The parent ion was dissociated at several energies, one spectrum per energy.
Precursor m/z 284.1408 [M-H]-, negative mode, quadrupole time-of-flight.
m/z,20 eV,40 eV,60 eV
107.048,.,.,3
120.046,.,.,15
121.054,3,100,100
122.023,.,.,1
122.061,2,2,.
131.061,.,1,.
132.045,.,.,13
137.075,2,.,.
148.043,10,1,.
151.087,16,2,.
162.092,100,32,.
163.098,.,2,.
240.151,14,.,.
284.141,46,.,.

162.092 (C10H12NO-) is most intense at low collision energy but is overtaken by 121.054 (C7H7NO-) at high collision energy.
- Assigned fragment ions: 240.151 C15H18N3-, 162.092 C10H12NO-, 132.045 C8H6NO-, 121.054 C7H7NO-, 120.046 C7H6NO-
- Deduce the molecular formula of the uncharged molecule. C16H19N3O2
- Compound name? 4-(3-ethyl-1H-pyrazole-5-carbonyl)-2,7-dimethyl-3,4-dihydro-2H-1,4-benzoxazine
- Structure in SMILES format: CCc1cc(C(=O)N2CC(C)Oc3cc(C)ccc32)[nH]n1
